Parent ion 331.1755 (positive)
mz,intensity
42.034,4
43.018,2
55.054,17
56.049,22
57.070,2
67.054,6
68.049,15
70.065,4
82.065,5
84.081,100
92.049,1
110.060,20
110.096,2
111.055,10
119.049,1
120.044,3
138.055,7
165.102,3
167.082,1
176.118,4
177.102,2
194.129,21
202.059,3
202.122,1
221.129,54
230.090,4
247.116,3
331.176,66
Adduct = [M+H]+
Neutral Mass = 330.1692
Formula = C17H22N4O3
Fragments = 221.129 C12H17N2O2+; 194.129 C10H16N3O+; 111.055 C5H7N2O+; 110.060 C6H8NO+; 84.081 C5H10N+; 68.049 C4H6N+; 56.049 C3H6N+; 55.054 C4H7+
Name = 2-(3,5-dimethyl-1,2-oxazol-4-yl)-1-(3-{[(6-methylpyridazin-3-yl)oxy]methyl}pyrrolidin-1-yl)ethan-1-one
Smiles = Cc1ccc(OCC2CCN(C(=O)Cc3c(C)noc3C)C2)nn1
Instrument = Orbitrap ID-X
Collision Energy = merged NCE 20/30/45/60
